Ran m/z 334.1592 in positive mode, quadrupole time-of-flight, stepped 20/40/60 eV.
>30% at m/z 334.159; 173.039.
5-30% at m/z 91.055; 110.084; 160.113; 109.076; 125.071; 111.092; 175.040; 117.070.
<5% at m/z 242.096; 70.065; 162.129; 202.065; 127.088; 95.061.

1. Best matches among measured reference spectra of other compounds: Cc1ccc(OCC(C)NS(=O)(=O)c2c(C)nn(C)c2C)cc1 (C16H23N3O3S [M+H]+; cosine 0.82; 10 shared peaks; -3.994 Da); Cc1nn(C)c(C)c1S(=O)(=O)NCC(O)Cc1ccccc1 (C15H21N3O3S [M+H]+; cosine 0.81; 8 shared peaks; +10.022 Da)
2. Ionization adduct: [M+H]+
3. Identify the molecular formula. C17H23N3O2S
4. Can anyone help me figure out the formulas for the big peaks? 160.113 C11H14N+, 110.084 C6H10N2+, 91.055 C7H7+
5. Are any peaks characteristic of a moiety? 91.055 = benzyl/tropylium; 70.065 = pyrrolinium (proline/pyrrolidine immonium)
6. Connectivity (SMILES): Cc1nn(C)c(C)c1S(=O)(=O)N1CCCC1Cc1ccccc1
